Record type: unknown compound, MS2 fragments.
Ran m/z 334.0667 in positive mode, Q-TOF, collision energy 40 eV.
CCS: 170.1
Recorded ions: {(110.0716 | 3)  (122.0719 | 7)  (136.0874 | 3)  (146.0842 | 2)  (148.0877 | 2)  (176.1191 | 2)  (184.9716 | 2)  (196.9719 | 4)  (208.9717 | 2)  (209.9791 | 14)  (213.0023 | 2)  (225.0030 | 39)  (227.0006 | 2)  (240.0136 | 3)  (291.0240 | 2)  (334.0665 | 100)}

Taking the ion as [M+H]+, the neutral mass is 334.0667 - 1.0073 = 333.0594 Da.
Allowing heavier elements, C14H16BrN5 fits at +1.5 ppm (RDBE 9).
Taking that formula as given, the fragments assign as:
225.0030 C9H10BrN2+, loss of C5H7N3
209.9791 C8H7BrN2+, loss of C6H10N3
196.9719 C7H6BrN2+, loss of C7H11N3
122.0719 C6H8N3+, loss of C8H9BrN2
110.0716 C5H8N3+, loss of C9H9BrN2
Fragment-to-structure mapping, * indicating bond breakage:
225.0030 *CCCC(C*)c1ncc(Br)cn1
110.0716 *N(*)c1cc(C)ncn1
Best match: 4-[3-(5-bromopyrimidin-2-yl)piperidin-1-yl]-6-methylpyrimidine (C14H16BrN5), SMILES Cc1cc(N2CCCC(c3ncc(Br)cn3)C2)ncn1
